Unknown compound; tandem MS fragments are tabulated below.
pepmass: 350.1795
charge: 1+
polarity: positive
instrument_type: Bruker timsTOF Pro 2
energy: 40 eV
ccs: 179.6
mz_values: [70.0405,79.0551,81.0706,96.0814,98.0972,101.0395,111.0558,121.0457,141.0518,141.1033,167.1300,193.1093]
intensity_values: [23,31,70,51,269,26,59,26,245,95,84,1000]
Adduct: [M+H]+
Formula: C17H21F2N5O
Smiles: C1C(Cn2ccnn2)CCCN1C(=O)NC(C)c1cccc(F)c1F
